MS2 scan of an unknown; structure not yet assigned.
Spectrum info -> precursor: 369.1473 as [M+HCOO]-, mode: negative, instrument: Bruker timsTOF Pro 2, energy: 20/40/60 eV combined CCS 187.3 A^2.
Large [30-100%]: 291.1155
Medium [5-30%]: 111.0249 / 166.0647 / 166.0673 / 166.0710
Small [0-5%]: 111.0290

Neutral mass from [M+HCOO]-: 369.1473 - 44.9982 = 324.1491 Da.
Formula: C16H21FN2O4, +1.7 ppm, RDBE 7 (one of 40 candidates at 10 ppm).
Interpretation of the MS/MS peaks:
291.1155 C15H16FN2O3-, loss of C2H6O3
166.0673 C9H9FNO-, loss of C8H13NO5
111.0249 C6H4FO-, loss of C11H18N2O5
These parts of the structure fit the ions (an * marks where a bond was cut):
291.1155 *C(=O)C(C)(C)CNC(=O)NC1CCOc2ccc(F)cc21
166.0673 *NC1CCOc2ccc(F)cc21
111.0249 *Oc1ccc(F)cc1*
The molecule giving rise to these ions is COC(=O)C(C)(C)CNC(=O)NC1CCOc2ccc(F)cc21 (C16H21FN2O4).
